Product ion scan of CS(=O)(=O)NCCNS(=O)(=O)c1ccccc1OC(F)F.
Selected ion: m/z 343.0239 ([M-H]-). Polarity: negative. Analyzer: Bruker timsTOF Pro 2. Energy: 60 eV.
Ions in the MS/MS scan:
215.0494 <87> 172.0072 <599> 156.9960 <33> 155.9882 <20> 153.9965 <999> 108.0215 <146> 106.0296 <74> 93.9965 <302> 93.0344 <95> 92.0266 <49> 78.9731 <173> 78.0346 <23> 77.9651 <22>
CCS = 164.9
